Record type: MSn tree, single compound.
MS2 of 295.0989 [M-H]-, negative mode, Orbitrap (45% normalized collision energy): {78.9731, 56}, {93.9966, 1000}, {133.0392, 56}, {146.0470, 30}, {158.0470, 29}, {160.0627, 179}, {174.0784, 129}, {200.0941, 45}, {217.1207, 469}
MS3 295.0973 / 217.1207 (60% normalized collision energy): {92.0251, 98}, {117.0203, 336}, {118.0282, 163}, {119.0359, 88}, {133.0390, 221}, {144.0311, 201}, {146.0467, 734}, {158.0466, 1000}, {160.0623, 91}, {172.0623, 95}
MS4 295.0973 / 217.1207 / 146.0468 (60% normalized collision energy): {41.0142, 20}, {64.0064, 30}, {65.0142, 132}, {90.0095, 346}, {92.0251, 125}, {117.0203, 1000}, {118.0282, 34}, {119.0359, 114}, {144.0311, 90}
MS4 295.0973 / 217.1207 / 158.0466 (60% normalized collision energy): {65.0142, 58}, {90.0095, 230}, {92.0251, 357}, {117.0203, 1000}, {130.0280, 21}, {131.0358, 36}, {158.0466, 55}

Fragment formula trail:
C11H15N6O2S-, minus CH2O2S gives C10H13N6-, minus C4H9N gives C6H4N5-
C11H15N6O2S-, minus CH2O2S gives C10H13N6-, minus C3H9N gives C7H4N5-
Composition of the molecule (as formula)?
C11H16N6O2S
Suggested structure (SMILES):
CC1CN(c2ncnc3nc[nH]c23)CCN1S(C)(=O)=O
